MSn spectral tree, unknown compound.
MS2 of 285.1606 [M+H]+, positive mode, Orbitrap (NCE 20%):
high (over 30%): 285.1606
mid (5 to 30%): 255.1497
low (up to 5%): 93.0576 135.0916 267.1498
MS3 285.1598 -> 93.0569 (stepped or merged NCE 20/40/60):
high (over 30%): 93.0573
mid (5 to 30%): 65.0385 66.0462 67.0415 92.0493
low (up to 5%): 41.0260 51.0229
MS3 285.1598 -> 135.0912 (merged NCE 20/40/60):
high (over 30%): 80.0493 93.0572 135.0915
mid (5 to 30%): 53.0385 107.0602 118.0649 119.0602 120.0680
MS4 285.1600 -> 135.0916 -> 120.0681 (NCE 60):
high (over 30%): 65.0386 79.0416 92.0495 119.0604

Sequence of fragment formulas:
C17H21N2O2+ -(C11H14NO2)-> C6H7N+
C17H21N2O2+ -(C9H10O2)-> C8H11N2+ -(CH3)-> C7H8N2+
Formula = C17H20N2O2
Class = Benzenoids > Benzene and substituted derivatives > Phenylacetamides
Name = tropicamide
Smiles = CCN(Cc1ccncc1)C(=O)C(CO)c1ccccc1
